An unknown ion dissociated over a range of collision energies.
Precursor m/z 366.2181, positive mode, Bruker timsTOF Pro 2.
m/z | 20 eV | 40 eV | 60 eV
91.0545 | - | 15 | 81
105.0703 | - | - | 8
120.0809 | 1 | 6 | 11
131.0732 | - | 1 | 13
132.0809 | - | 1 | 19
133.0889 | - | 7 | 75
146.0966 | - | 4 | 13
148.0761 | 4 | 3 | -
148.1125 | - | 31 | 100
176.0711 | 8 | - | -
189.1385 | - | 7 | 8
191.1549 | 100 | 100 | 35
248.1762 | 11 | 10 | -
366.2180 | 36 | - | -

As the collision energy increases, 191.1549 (C12H19N2+) gives way to 148.1125 (C10H14N+) as the dominant ion.
ADDUCT	[M+H]+
FRAGMENTS	248.1762 C14H22N3O+, 191.1549 C12H19N2+, 148.1125 C10H14N+, 146.0966 C10H12N+, 133.0889 C9H11N+, 132.0809 C9H10N+, 131.0732 C9H9N+, 120.0809 C8H10N+
FORMULA	C22H27N3O2
SMILES	Cc1cccc(N2CCN(C(=O)CNC(=O)Cc3ccccc3)CC2)c1C
